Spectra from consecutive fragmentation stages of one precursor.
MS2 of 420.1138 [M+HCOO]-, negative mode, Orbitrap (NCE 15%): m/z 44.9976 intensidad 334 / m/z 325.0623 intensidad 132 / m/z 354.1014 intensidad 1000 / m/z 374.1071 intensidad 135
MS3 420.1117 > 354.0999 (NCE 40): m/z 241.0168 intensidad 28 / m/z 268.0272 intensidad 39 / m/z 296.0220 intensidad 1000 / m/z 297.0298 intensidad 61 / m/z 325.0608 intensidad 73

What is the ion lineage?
C20H20ClFN3O4- -(CH3FO2)-> C19H17ClN3O2-
Question: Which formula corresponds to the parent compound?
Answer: C19H19ClFN3O2
Question: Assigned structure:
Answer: CCOc1cc2ncnc(NCc3c(F)cccc3Cl)c2cc1OCC
